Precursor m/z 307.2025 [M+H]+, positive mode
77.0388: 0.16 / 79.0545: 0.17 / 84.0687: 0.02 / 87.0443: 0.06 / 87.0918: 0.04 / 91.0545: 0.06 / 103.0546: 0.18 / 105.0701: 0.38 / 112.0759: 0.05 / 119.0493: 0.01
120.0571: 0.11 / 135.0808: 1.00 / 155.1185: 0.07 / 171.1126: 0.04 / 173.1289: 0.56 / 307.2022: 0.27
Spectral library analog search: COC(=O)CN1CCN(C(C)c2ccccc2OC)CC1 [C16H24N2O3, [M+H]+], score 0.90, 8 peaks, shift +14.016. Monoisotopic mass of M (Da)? 306.1943. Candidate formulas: C14H27FN2O4 (-0.9 ppm), C15H31O4P (-2.5 ppm), C17H26N2O3 (+2.9 ppm), C11H27N6O2P (+6.2 ppm), C17H29ClF2 (+8.6 ppm); 14 CHNOPSFCl formulas within 10 ppm. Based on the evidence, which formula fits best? C17H26N2O3. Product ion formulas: 173.1289 C8H17N2O2+, 155.1185 C8H15N2O+, 135.0808 C9H11O+, 120.0571 C8H8O+, 105.0701 C8H9+, 103.0546 C8H7+, 79.0545 C6H7+, 77.0388 C6H5+. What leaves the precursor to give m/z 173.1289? C9H10O. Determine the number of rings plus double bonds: 6. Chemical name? 4-{4-[1-(3-methoxyphenyl)ethyl]piperazin-1-yl}butanoic acid. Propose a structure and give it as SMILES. c1c(OC)cccc1C(C)N1CCN(CCCC(=O)O)CC1. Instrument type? Bruker timsTOF Pro 2. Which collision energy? 20/40/60 eV combined. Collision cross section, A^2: 177.7.
